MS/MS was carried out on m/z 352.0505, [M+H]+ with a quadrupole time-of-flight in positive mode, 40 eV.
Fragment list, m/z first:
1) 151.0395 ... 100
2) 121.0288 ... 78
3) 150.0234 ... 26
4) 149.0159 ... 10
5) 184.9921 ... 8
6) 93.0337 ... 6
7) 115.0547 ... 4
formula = C17H15Cl2NO3
smiles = O=C(NC1(c2c(Cl)cccc2Cl)CC1)c1occ2c1CCOC2
